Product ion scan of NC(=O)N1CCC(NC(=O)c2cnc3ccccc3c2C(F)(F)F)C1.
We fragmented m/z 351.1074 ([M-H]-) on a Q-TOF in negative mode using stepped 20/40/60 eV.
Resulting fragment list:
high, > 30 %: 196.038
mid, 5–30 %: 176.031,111.056,351.104
low, ≤ 5 %: 308.103
Ion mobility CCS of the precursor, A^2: 178.6
